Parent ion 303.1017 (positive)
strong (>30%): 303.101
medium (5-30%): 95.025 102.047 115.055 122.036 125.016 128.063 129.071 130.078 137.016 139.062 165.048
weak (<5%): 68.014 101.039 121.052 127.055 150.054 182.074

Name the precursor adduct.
[M+H]+
Possible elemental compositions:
C12H24ClFOS2 (+1.0 ppm), C9H19FN2O6S (-1.2 ppm), C15H15ClN4O (+3.3 ppm); 56 CHNOPSFCl formulas within 10 ppm
Best-fit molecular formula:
C15H15ClN4O
What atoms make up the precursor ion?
C15H16ClN4O+
Annotation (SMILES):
Nc1ncncc1C(=O)NCC1(c2cccc(Cl)c2)CC1
Instrument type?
Bruker timsTOF Pro 2
Which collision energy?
20/40/60 eV combined
CCS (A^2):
170.2
